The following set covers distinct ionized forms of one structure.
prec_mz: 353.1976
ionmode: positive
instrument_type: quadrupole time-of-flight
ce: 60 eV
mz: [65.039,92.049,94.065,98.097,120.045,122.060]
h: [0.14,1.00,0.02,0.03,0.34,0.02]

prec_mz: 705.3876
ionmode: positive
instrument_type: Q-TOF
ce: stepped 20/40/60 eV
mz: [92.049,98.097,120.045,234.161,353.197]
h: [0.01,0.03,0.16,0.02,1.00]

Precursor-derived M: 352.1903 from 353.1976 as [M+H]+, 352.1902 from 705.3876 as [2M+H]+.
FORMULA: C20H24N4O2
FRAGMENTS: from the [2M+H]+ precursor, 353.197 C20H25N4O2+; 120.045 C7H6NO+; 98.097 C6H12N+
SMILES: c1cc(C)c(C(=O)NCCC2CCN(C(=O)c3cnccc3C)C2)cn1
